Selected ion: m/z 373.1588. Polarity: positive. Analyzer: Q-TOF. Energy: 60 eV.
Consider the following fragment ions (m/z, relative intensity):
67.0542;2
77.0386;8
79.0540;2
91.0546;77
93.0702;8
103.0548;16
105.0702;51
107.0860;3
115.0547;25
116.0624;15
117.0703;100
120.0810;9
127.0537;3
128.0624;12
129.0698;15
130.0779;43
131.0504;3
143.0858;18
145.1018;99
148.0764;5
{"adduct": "[M+H]+", "neutral_mass": "372.1508", "precursor_ion": "C20H25N2O3S+", "fragments": "145.1018 C11H13+, 130.0779 C10H10+, 117.0703 C9H9+, 105.0702 C8H9+, 91.0546 C7H7+", "formula": "C20H24N2O3S", "smiles": "O=C(NC1CC(C)(C)c2ccccc21)c1cc(S(N)(=O)=O)cc(C)c1C"}
